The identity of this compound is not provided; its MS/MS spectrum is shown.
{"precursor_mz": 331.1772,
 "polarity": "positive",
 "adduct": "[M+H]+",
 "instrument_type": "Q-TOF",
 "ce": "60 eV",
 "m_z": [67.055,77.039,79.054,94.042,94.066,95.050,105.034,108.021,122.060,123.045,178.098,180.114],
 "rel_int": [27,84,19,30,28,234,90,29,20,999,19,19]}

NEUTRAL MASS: 330.1692
FORMULA: C17H22N4O3
GROUPS: amide, phenol, aniline nitrogen, pyrrolidine, furan, pyrimidine
SMILES: c1coc(C(=O)N2CCC(c3cc(O)nc(N(C)C)n3)C2)c1CC
